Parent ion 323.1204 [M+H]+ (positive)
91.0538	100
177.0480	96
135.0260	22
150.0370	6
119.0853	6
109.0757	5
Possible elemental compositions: C7H18F3N6O3P (+0.4 ppm), C11H22N4O3S2 (-0.6 ppm), C19H18N2OS (-2.7 ppm), C12H20F5O2P (+3.2 ppm); 32 CHNOPSFCl formulas within 5 ppm
Suggest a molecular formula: C19H18N2OS
Any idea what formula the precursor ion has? C19H19N2OS+
What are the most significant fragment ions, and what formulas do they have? 177.0480 C9H9N2S+, 135.0260 C8H7S+, 91.0538 C7H7+
Loss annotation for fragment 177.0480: C10H10O
Translate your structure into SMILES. CC(CC=NNC(=O)c1csc2ccccc12)c1ccccc1
Which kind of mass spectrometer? Orbitrap ID-X
Energy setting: NCE 60%
